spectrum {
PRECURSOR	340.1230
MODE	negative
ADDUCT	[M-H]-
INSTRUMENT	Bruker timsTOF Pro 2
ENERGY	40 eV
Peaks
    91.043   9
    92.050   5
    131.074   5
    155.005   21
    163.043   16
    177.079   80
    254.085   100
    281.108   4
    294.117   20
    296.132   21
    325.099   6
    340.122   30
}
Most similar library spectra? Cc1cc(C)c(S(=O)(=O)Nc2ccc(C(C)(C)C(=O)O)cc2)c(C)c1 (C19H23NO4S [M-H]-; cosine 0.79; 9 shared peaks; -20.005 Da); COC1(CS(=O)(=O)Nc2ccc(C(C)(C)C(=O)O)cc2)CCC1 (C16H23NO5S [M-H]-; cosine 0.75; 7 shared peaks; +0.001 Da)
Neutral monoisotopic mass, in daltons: 341.1297
Formulas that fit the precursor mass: C16H23NO5S (+1.7 ppm), C17H25ClNO2P (-2.5 ppm), C13H21F2NO7 (+4.9 ppm); 53 CHNOPSFCl formulas within 10 ppm
Composition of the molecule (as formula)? C16H23NO5S
Substructures: carboxylic acid; aniline nitrogen; sulfonamide; benzene ring
Elucidated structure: CC(C)(C(=O)O)c1ccc(NS(=O)(=O)CC2CCCCO2)cc1
